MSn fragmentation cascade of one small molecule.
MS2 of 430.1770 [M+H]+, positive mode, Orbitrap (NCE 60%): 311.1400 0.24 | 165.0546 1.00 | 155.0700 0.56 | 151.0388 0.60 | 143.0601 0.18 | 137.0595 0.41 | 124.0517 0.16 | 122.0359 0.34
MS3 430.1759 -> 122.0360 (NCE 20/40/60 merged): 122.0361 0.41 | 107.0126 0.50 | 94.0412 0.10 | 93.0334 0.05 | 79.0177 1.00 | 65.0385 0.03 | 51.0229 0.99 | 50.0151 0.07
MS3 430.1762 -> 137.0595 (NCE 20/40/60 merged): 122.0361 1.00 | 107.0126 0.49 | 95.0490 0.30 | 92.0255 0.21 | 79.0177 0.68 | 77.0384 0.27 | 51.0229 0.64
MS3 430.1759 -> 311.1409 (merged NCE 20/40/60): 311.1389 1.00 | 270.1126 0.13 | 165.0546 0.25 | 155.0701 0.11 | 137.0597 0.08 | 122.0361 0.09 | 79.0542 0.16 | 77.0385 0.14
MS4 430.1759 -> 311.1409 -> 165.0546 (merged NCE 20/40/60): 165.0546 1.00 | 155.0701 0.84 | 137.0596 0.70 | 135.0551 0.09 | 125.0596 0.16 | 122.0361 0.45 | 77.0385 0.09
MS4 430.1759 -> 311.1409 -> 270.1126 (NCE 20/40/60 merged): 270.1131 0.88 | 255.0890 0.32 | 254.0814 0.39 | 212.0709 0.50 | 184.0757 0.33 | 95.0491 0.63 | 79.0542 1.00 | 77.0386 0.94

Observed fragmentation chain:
C25H24N3O4+ -(C18H18N3O2)-> C7H6O2+
C25H24N3O4+ -(C17H15N3O2)-> C8H9O2+
Formula	C25H23N3O4
Smiles	c1(C)nc2ccccc2c(=O)n1-c1ccc(NC(=O)c2cc(OC)cc(OC)c2)c(C)c1
